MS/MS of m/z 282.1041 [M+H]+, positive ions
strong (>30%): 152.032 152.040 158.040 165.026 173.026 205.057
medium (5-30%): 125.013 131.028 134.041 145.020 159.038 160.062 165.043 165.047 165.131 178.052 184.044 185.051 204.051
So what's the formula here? C13H13F2N3O2
Calculate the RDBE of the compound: 8
What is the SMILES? c1(F)cc(C#N)cc(F)c1N1CC(OC)CC1C(N)=O
Which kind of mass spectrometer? Bruker timsTOF Pro 2
CE: 60 eV
Collision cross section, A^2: 232.8
